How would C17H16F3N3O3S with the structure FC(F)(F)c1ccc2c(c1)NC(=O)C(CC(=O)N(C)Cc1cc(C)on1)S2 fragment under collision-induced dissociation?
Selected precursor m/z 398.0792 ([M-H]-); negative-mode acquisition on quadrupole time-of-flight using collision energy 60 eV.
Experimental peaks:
	[82.0288,0.197]
	[141.9758,0.079]
	[144.9927,0.181]
	[151.9970,0.036]
	[161.9817,0.205]
	[172.0040,0.483]
	[177.9774,0.033]
	[181.9882,0.382]
	[191.0029,0.439]
	[192.0107,0.570]
	[201.9939,1.000]
	[217.9892,0.186]
Collision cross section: 197.1
